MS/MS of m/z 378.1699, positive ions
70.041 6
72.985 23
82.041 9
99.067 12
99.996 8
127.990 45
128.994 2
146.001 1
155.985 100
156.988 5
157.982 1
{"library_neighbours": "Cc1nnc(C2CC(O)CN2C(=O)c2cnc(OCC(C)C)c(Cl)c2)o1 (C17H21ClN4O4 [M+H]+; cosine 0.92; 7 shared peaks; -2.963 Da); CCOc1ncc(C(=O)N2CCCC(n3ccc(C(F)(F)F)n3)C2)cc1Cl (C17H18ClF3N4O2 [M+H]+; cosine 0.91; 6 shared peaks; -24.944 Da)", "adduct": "[M+H]+", "candidate_formulas": "C18H24ClN5O2 (+2.0 ppm), C14H22F3N7S (+4.4 ppm), C11H27N3O11 (-5.1 ppm), C13H24ClF4N5O (+5.5 ppm); 85 CHNOPSFCl formulas within 10 ppm", "formula": "C18H24ClN5O2", "smiles": "CC(C)n1cnnc1CNC(=O)c1cnc(OC2CCCCC2)c(Cl)c1", "instrument": "Bruker timsTOF Pro 2", "collision_energy": "60 eV", "ccs": "205.2"}
